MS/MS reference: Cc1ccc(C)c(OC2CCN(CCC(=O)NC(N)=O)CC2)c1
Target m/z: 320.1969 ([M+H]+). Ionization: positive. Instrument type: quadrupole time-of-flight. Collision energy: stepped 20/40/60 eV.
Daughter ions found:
**LARGE, above 30% of base peak** 105.071 218.155 277.192 303.171 320.198
**MEDIUM, 5-30%** 77.039 79.055 84.081 96.082 97.089 98.097 103.055 119.086 139.088 175.113 181.098 199.087 206.154
**SMALL, below 5%** 110.072
CCS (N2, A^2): 184.6
